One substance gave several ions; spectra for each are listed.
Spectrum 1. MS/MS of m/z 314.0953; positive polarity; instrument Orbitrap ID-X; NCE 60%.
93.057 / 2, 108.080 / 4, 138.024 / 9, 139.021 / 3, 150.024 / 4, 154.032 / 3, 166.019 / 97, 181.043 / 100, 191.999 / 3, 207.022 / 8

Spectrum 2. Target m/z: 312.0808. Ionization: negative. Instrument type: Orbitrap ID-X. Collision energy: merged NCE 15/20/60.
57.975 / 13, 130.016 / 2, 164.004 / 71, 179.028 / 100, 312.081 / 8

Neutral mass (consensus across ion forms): 313.0880 from 314.0953 as [M+H]+, 313.0881 from 312.0808 as [M-H]-
Anyone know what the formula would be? C16H15N3O2S. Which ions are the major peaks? from the [M-H]- precursor, 179.028 C8H7N2OS-; 164.004 C7H4N2OS-. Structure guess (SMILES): COc1ccc2nc(NC(=O)Nc3cccc(C)c3)sc2c1.
